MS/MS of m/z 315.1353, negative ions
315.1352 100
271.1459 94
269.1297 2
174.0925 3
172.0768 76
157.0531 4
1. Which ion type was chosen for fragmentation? [M-H]-
2. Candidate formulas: C17H20N2O4 (+0.9 ppm), C14H21FN2O5 (-2.8 ppm), C13H24F3O3P (+3.4 ppm), C13H16N8O2 (+9.3 ppm), C14H24N2O4S (-9.8 ppm); 47 CHNOPSFCl formulas within 10 ppm
3. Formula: C17H20N2O4
4. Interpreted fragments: 271.1459 C16H19N2O2-, 172.0768 C11H10NO-, 157.0531 C10H7NO-
5. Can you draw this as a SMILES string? COc1ccc2cc(C(=O)NC(C(=O)O)C(C)C)c(C)nc2c1
6. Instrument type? Bruker timsTOF Pro 2
7. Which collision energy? 20 eV
8. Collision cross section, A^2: 184.2
